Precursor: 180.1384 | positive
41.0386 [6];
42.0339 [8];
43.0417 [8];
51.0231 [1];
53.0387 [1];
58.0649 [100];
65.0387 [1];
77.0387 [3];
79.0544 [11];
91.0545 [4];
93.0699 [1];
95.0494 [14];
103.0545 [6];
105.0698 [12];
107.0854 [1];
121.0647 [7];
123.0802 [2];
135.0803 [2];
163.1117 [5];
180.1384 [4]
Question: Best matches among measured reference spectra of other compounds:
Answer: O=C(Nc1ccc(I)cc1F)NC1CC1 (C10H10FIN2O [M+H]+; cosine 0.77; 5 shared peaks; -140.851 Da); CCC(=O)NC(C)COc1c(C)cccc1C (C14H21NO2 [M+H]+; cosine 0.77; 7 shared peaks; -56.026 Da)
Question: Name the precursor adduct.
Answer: [M+H]+
Question: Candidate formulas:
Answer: C11H17NO (+0.6 ppm)
Question: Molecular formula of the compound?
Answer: C11H17NO
Question: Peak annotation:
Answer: 121.0647 C8H9O+; 105.0698 C8H9+; 103.0545 C8H7+; 79.0544 C6H7+; 58.0649 C3H8N+; 43.0417 C2H5N+; 42.0339 C2H4N+; 41.0386 C3H5+
Question: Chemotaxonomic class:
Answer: Benzenoids > Phenol ethers
Question: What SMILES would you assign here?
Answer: C(C)(N)COc1c(C)cccc1C
Question: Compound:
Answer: Mexiletine
Question: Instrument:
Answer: Orbitrap ID-X
Question: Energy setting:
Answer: stepped or merged NCE 15/20/30/60
